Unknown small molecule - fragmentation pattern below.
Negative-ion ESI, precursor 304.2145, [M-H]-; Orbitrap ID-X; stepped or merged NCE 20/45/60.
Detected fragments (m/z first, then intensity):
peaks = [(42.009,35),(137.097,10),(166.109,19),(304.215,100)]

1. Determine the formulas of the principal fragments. 166.109 C7H12N5-, 137.097 C9H13O-
2. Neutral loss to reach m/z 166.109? C9H14O
3. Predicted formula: C16H27N5O
4. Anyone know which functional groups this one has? amide; piperidine
5. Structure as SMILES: CC1CCCCC1CC(=O)N1CCCC(Cc2nn[nH]n2)C1
